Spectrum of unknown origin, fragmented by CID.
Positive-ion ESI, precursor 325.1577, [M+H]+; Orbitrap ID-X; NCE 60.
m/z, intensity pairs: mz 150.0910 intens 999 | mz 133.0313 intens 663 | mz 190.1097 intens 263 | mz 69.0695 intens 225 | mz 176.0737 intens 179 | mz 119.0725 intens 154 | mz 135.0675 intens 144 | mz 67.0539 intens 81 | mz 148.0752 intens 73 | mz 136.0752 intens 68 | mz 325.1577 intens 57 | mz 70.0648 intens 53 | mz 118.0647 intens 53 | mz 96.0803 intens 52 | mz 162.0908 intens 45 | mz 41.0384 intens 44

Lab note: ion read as [M+H]+, so M = 325.1577 - 1.0073 = 324.1504 Da.
Tolerance 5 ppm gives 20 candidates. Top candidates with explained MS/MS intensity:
C16H24N2O3S -1.0 ppm, 100%
C14H18F2N6O -1.8 ppm, 100%
C10H25N6O2PS +2.1 ppm, 95%
C9H21FN8O2S +3.7 ppm, 96%
C16H22ClFN4 -3.9 ppm, 98%
C16H24N2O3S or C14H18F2N6O? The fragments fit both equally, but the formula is C16H24N2O3S (-1.0 ppm, RDBE 6).
Can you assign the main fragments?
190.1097 C11H14N2O+, loss of C5H11O2S
176.0737 C7H14NO2S+, loss of C9H11NO
150.0910 C9H12NO+, loss of C7H13NO2S
148.0752 C9H10NO+, loss of C7H15NO2S
135.0675 C8H9NO+, loss of C8H16NO2S
133.0313 C5H9O2S+, loss of C11H16N2O
119.0725 C8H9N+, loss of C8H16NO3S
69.0695 C5H9+, loss of C11H16N2O3S
67.0539 C5H7+, loss of C11H18N2O3S
Bond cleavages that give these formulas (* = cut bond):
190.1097 *N1CCN(c2cccc(OC)c2)CC1
133.0313 *CC1CCS(=O)(=O)C1
With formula C16H24N2O3S, the structure that explains the spectrum is c1c(OC)cccc1N1CCN(CC2CCS(=O)(=O)C2)CC1.
